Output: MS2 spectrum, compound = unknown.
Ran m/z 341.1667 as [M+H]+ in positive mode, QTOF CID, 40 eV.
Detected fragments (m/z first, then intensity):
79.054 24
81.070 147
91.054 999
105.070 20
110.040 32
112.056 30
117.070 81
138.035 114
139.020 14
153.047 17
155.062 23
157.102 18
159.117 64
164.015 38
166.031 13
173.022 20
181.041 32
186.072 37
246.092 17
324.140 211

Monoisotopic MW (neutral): 340.1587
Parent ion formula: C20H22FN2O2+
Which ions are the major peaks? 324.140 C20H19FNO2+; 186.072 C12H9FN+; 164.015 C8H3FNO2+; 159.117 C12H15+; 138.035 C7H5FNO+; 117.070 C9H9+; 91.054 C7H7+; 81.070 C6H9+
Note: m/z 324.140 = C20H19FNO2+
Parent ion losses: H3N (ammonia) to 324.140
Any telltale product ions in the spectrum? 91.054 = benzyl/tropylium
Candidate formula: C20H21FN2O2
Sum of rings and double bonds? 11
Substructure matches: amide, benzene ring, aryl fluoride
Can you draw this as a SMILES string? c1ccc(CC2CCCC2C(=O)Nc2ccc(F)c(C(N)=O)c2)cc1
